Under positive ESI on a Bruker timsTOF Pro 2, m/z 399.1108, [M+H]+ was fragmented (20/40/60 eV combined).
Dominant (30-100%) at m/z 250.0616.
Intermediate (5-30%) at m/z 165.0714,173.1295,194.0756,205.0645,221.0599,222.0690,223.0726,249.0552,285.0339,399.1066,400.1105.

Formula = C21H19ClN2O4
Precursor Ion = C21H20ClN2O4+
Groups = amide; lactam; benzene ring; furan; aryl chloride
Smiles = CN1CCC(NC(=O)c2oc3ccccc3c2COc2ccccc2Cl)C1=O
